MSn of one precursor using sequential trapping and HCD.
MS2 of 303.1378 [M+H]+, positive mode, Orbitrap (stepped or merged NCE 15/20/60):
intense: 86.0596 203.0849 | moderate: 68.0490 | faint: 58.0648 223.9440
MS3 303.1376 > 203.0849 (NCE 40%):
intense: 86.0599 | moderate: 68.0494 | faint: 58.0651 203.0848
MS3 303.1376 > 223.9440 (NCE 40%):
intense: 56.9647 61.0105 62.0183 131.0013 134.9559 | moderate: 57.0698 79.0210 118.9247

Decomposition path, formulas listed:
C13H23N2O4S+ -(C5H8O2)-> C8H15N2O2S+
FORMULA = C13H22N2O4S
SMILES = CC(C)(C)OC(=O)N1CC(O)CC1C(=O)N1CCSC1
